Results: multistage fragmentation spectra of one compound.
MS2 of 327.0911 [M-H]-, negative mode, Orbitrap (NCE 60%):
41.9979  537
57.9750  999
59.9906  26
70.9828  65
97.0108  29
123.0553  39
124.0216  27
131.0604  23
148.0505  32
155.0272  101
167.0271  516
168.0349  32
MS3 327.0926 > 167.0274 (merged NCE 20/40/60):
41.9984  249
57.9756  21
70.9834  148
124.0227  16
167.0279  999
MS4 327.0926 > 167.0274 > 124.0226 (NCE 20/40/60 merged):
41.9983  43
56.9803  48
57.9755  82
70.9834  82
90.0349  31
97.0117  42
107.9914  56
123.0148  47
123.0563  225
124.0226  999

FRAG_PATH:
C16H15N4O2S- -(C9H8N2O)-> C7H7N2OS- -(CHNO)-> C6H6NS-
FORMULA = C16H16N4O2S
SMILES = o1nc(-c2ccc(C)cc2)nc1CSc1nc(=O)c(C)c(C)[nH]1
